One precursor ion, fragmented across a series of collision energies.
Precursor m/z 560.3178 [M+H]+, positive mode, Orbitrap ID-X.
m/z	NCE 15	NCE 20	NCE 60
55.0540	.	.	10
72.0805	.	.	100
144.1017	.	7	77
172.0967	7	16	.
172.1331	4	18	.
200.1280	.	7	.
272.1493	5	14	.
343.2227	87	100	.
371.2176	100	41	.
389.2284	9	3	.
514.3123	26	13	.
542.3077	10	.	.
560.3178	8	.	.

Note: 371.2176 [C18H31N2O6+] is the top peak at low CE, replaced by 72.0805 [C4H10N+] once the energy is high.
Main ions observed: 514.3123 C25H44N3O8+, 371.2176 C18H31N2O6+, 343.2227 C17H31N2O5+, 272.1493 C13H22NO5+, 172.1331 C9H18NO2+, 172.0967 C8H14NO3+, 144.1017 C7H14NO2+, 72.0805 C4H10N+
Predicted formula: C26H45N3O10
Any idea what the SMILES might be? CC(O)C(=O)NC(C(=O)OC(C(=O)NC(C(=O)OC(C)C(=O)NC(C(=O)O)C(C)C)C(C)C)C(C)C)C(C)C
